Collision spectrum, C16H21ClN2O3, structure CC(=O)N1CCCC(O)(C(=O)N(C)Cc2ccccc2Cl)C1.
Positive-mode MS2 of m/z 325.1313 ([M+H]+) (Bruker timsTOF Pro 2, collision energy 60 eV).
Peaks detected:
m/z        I(rel)
82.0664    4
89.0396    14
99.0009    8
100.0766   11
125.0161   100
Ion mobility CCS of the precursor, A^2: 169.2
